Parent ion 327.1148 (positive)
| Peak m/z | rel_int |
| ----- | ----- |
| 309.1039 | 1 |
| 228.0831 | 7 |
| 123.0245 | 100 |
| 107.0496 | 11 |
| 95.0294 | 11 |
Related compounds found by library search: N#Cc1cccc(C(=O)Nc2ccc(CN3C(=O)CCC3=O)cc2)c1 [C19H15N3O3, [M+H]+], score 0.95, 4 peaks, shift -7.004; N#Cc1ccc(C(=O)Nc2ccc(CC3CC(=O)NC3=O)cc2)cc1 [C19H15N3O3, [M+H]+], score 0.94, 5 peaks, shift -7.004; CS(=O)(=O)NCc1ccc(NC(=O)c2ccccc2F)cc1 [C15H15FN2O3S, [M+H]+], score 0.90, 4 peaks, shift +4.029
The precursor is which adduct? [M+H]+
Which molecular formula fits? C18H15FN2O3
Connectivity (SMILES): O=C1CC(Cc2ccc(NC(=O)c3cccc(F)c3)cc2)C(=O)N1
Instrument: Bruker timsTOF Pro 2
Collision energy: 40 eV
Collision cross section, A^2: 173.5
